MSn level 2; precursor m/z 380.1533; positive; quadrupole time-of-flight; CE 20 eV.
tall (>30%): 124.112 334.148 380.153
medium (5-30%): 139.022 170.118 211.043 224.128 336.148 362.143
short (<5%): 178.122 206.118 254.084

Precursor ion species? [M+H]+
What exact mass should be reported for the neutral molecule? 379.1453
Formula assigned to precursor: C19H26NO5S+
Fragment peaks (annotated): 334.148 C18H24NO3S+; 170.118 C9H16NO2+; 124.112 C8H14N+
Give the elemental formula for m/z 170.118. C9H16NO2+
In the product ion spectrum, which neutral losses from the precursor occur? CH2O2 (formic acid (or H2O + CO)) to 334.148
Best-fit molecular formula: C19H25NO5S
Sum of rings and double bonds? 8
Q: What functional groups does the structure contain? carboxylic acid; amide; benzene ring; pyrrolidine
Compound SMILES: C(=O)(O)C1CC2CCCCC2N1C(=O)CCS(=O)(=O)c1ccc(C)cc1
